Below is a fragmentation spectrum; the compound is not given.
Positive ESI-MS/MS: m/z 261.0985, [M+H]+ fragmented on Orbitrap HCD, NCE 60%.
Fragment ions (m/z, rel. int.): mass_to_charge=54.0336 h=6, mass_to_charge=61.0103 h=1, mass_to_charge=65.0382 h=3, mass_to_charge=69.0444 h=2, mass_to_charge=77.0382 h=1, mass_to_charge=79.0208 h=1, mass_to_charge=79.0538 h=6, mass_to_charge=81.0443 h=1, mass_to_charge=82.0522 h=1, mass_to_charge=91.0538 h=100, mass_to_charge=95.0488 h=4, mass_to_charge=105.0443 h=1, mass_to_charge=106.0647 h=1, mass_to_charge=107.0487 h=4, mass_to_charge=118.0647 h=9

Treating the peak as [M+H]+ leaves a neutral of 261.0985 - 1.0073 = 260.0912 Da.
11 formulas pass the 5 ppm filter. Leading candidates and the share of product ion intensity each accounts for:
C12H12N4O3 +1.1 ppm, 99%
C10H14F2N4S +1.9 ppm, 94%
C9H13FN4O4 -3.3 ppm, 99%
C7H13ClN8O +4.4 ppm, 93%
Coverage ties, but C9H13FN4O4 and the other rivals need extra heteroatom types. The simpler C12H12N4O3 is right (+1.1 ppm; RDBE 9).
Reading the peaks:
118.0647 C8H8N+, loss of C4H5N3O3
91.0538 C7H7+, loss of C5H6N4O3; benzyl/tropylium
79.0538 C6H7+, loss of C6H6N4O3
54.0336 C3H4N+, loss of C9H9N3O3
Cleavage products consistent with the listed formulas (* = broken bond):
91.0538 *Cc1ccccc1
79.0538 *c1ccccc1
The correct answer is Benznidazole, C12H12N4O3, SMILES O=C(Cn1ccnc1[N+](=O)[O-])NCc1ccccc1.
